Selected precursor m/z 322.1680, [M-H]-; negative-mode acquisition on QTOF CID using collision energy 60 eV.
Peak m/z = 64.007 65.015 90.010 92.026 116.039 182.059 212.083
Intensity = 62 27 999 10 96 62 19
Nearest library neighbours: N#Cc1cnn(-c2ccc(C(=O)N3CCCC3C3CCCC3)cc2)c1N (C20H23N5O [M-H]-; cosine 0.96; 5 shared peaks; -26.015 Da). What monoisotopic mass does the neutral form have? 323.1746. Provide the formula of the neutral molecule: C18H21N5O. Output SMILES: CC(C)C1CCCN1C(=O)c1ccc(-n2ncc(C#N)c2N)cc1.
